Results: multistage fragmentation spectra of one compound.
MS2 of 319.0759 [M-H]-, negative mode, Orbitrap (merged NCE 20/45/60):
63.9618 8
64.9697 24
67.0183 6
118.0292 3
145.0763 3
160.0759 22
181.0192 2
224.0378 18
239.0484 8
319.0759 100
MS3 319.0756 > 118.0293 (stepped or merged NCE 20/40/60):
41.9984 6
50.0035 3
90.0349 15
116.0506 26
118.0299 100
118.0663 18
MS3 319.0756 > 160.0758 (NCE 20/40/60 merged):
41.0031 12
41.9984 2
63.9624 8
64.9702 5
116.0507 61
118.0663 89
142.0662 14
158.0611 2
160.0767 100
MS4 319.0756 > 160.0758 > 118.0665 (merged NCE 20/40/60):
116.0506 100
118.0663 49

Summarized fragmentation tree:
C15H15N2O4S- -(C5H5NO3S)-> C10H10NO- -(C2H2O)-> C8H8N-
Identify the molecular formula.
C15H16N2O4S
Enter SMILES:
CC(=O)N1CCc2cc(S(=O)(=O)NCc3ccco3)ccc21
Identify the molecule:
1-acetyl-N-(2-furylmethyl)-5-indolinesulfonamide
